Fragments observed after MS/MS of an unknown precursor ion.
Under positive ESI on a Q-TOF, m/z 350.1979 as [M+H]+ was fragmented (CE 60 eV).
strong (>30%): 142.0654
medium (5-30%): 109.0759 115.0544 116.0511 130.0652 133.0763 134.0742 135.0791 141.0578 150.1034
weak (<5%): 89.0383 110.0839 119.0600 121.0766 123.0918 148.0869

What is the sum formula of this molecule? C20H23N5O. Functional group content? lactam, secondary amine, benzene ring, pyridine, pyrazole. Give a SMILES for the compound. c1c(CNC2CC(=O)N(C)C2c2cnn(C)c2C)ccc2ncccc12.
